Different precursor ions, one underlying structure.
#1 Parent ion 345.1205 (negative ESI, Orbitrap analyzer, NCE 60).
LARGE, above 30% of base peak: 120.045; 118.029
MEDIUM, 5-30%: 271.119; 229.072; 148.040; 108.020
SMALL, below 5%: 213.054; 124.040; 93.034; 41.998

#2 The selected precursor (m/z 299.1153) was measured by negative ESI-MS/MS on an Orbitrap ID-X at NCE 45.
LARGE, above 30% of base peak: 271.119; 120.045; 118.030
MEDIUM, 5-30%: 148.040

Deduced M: 300.1223 from 345.1205 as [M+HCOO]-; 300.1226 from 299.1153 as [M-H]-.
formula	C15H16N4O3
fragments	from the [M+HCOO]- precursor, 271.119 C14H15N4O2-; 229.072 C11H9N4O2-; 148.040 C8H6NO2-; 120.045 C7H6NO-; 118.029 C7H4NO-
smiles	C1Oc2ccc(C(=O)Nc3cnn(C(C)C)c3)cc2NC1=O
